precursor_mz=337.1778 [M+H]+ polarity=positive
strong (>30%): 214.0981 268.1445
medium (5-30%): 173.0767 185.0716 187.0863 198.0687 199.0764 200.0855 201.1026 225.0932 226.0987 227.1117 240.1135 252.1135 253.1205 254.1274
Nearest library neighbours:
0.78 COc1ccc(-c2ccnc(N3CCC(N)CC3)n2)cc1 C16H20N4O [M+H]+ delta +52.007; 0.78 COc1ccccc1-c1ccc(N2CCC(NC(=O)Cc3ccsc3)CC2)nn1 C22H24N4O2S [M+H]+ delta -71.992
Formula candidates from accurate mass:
C10H22ClFN10 (+1.1 ppm), C18H20N6O (+2.0 ppm), C17H25ClN4O (-3.5 ppm), C13H20F4N6 (+5.8 ppm), C13H26FN4O3P (-6.3 ppm); 41 CHNOPSFCl formulas within 10 ppm
Write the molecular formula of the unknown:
C18H20N6O
Annotate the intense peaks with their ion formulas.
268.1445 C16H18N3O+; 214.0981 C12H12N3O+; 187.0863 C11H11N2O+
In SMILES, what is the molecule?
COc1ccccc1-c1ccc(N2CCC(n3ccnn3)CC2)nn1
Which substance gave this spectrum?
3-(2-methoxyphenyl)-6-[4-(1H-1,2,3-triazol-1-yl)piperidin-1-yl]pyridazine
Instrument:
Bruker timsTOF Pro 2
CE:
40 eV
CCS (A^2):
179.8
